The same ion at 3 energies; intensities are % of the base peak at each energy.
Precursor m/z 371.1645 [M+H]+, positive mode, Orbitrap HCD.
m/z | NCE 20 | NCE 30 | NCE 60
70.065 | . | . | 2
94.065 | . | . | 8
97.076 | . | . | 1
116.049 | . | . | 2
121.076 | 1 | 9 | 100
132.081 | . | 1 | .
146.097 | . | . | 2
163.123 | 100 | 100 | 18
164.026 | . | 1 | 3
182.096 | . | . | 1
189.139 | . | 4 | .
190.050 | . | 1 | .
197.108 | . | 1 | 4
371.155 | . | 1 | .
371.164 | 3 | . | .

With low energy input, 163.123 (C10H15N2+) is the prominent product ion; with high energy input, 121.076 (C7H9N2+) is.
formula: C20H23ClN4O
smiles: CC(C)n1cc2c(n1)C(NC(=O)Cc1c[nH]c3cccc(Cl)c13)CCC2
